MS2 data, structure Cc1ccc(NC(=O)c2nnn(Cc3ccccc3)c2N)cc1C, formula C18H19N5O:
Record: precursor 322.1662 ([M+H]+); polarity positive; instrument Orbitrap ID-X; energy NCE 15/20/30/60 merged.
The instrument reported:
91.0539:100 / 131.0853:64 / 322.1658:26 / 145.0758:21 / 173.0710:19 / 149.0959:16 / 43.0177:14 / 203.1053:13 / 128.0492:12 / 118.0648:10 / 160.0756:7 / 106.0649:7 / 103.0539:6 / 146.0598:6 / 105.0695:6 / 277.1339:5 / 116.0617:5 / 58.0649:5 / 57.0332:4
